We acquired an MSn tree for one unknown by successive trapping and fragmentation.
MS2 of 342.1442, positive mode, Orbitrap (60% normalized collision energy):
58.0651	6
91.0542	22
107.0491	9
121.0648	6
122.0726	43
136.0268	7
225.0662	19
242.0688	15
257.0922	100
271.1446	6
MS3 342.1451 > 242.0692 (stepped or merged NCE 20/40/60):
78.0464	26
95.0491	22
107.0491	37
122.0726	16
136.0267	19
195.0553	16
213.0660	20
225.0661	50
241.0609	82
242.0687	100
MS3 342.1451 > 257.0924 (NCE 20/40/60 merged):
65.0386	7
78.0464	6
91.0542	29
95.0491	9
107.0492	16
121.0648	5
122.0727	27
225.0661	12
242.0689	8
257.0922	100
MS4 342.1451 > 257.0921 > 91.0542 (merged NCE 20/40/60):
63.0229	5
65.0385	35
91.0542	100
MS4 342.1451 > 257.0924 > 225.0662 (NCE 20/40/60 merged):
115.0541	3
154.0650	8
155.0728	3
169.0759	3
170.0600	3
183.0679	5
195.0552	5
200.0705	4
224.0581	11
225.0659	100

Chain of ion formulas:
C18H20N3O4+ -(C5H10NO)-> C13H10N2O3+
C18H20N3O4+ -(C4H7NO)-> C14H13N2O3+ -(C7H6N2O3)-> C7H7+
C18H20N3O4+ -(C4H7NO)-> C14H13N2O3+ -(CH4O)-> C13H9N2O2+
Adduct: [M+H]+
Formula: C18H19N3O4
Smiles: CCC1NC(=O)N(c2ccc(Oc3ccc(C)c(OC)c3)nc2)C1=O
Name: AUT1
